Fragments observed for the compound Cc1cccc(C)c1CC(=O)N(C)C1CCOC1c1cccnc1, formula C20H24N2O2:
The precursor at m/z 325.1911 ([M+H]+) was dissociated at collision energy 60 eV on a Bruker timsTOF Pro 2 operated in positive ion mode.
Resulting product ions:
# Large [above 30% of base peak]
80.0505; 103.0550; 119.0864; 130.0658; 131.0512; 148.0766
# Medium [5-30%]
77.0394; 79.0423; 91.0552; 121.0655; 133.0533
Collision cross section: 168.7
